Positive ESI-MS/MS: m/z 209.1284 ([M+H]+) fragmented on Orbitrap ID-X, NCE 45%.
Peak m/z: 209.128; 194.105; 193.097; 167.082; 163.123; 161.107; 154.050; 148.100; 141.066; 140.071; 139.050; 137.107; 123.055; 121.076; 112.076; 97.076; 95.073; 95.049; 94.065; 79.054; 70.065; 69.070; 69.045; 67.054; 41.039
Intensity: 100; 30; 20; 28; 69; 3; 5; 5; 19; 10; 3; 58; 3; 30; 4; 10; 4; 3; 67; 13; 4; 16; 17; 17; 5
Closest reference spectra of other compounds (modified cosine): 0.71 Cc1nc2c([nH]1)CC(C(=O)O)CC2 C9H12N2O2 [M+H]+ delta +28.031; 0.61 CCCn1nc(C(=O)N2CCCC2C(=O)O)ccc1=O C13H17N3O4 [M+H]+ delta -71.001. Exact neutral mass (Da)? 208.1212. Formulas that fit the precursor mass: C11H16N2O2 (-0.3 ppm), C6H17ClN6 (+3.9 ppm). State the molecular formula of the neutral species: C11H16N2O2. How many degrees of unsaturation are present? 5. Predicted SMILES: CC(C)c1nc2c([nH]1)CC(C(=O)O)CC2.
